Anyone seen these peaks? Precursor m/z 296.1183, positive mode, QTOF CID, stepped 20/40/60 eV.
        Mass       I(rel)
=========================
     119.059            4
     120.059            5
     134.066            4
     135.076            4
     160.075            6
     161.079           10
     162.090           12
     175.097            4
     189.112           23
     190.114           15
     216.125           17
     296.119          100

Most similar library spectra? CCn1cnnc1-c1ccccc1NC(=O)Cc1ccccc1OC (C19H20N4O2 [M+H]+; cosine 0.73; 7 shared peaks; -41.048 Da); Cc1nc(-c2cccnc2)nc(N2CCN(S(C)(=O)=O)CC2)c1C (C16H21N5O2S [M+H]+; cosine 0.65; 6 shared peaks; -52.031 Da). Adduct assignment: [M+H]+. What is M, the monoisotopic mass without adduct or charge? 295.1103. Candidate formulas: C9H18FN5O3S (-1.4 ppm), C12H17N5O2S (+2.5 ppm), C9H15F6N3O (-3.1 ppm), C9H16ClF2N7 (-4.6 ppm); 29 CHNOPSFCl formulas within 10 ppm. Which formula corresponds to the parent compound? C12H17N5O2S. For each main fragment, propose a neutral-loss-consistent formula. 216.125 C11H14N5+; 175.097 C9H11N4+. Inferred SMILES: CCCc1cc(N2CC(S(C)(=O)=O)C2)n2ncnc2n1.
